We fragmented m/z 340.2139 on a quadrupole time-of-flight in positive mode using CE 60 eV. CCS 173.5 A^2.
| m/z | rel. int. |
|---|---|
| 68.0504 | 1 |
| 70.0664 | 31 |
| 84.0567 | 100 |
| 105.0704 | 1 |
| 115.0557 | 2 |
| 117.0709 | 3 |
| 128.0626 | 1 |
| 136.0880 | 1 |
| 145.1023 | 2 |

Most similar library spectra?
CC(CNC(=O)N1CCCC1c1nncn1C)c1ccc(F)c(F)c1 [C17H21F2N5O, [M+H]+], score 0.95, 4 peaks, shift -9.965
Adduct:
[M+H]+
Formula:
C19H25N5O
Functional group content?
urea; benzene ring; pyrrolidine
Enter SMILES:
C1CCN(C(=O)NCCC2Cc3ccccc3C2)C1c1nncn1C
